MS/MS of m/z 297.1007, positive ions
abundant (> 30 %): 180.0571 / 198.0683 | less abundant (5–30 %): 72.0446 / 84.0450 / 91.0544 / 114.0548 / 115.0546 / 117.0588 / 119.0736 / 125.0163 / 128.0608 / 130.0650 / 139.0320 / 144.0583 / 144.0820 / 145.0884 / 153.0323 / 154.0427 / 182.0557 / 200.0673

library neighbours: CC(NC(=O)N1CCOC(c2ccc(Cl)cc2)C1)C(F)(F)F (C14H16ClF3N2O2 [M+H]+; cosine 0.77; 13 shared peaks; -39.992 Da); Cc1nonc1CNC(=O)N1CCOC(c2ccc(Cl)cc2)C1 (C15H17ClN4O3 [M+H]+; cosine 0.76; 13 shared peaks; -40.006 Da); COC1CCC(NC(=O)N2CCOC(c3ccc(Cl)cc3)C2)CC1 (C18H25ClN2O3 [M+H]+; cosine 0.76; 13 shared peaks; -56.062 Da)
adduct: [M+H]+
candidate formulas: C7H17ClN8OS (-0.1 ppm), C14H17ClN2O3 (+2.2 ppm), C12H16N4O3S (-3.0 ppm), C14H17ClF4 (-7.0 ppm), C8H17F4N2O3P (+7.2 ppm); 41 CHNOPSFCl formulas within 10 ppm
formula: C14H17ClN2O3
fragments: 198.0683 C10H13ClNO+, 180.0571 C10H11ClN+, 145.0884 C10H11N+, 139.0320 C8H8Cl+, 130.0650 C9H8N+, 119.0736 C8H9N+, 84.0450 C4H6NO+, 72.0446 C3H6NO+
smiles: O=C(N1CCOC(c2cccc(Cl)c2)C1)C1(O)CNC1
instrument: Bruker timsTOF Pro 2
collision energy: 40 eV
ccs: 138.3
